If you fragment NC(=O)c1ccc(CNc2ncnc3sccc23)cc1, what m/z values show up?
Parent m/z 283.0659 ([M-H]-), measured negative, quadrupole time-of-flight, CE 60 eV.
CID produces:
89.0152:100 147.9979:41 107.9923:40 81.9761:39 121.9949:24 74.0044:9 120.0462:7 150.0126:4
